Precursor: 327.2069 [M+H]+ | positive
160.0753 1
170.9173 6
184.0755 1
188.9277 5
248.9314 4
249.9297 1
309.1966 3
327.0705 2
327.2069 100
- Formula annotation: C20H26N2O2
- What's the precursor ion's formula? C20H27N2O2+
- NP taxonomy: Alkaloids; Tryptophan alkaloids
- Putative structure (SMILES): CCC1CN2CCC1CC2C(O)c1ccnc2ccc(OC)cc12
- Organism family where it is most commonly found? Rubiaceae
- MS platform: Orbitrap ID-X
- CE: NCE 20
